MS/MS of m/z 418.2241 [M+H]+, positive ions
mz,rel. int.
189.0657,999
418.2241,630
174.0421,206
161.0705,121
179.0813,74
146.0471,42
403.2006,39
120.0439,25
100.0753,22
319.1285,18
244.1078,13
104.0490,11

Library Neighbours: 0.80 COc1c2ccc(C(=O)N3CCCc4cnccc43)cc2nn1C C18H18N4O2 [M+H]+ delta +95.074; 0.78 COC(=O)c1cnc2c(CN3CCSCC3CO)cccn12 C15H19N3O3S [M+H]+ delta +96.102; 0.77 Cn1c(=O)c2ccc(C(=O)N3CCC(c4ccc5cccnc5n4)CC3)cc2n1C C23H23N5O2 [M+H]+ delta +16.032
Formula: C24H27N5O2
Neutral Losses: CH3 (a methyl radical) to 403.2006
Smiles: COc1c2ccc(C(=O)N3CC(n4c(C(C)(C)C)nc5ccccc54)C3)cc2nn1C
Instrument: Orbitrap ID-X
Collision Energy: merged NCE 20/30/45/60
